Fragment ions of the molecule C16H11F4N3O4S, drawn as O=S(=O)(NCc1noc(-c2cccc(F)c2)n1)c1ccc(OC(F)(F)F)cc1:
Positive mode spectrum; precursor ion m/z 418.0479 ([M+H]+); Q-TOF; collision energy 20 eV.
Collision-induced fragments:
123.024: 6
189.027: 4
224.983: 100
254.010: 57
400.037: 7
418.049: 74
